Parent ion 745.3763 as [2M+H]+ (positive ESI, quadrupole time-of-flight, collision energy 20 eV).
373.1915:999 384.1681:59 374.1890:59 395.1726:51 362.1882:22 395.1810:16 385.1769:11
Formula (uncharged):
C24H24N2O2
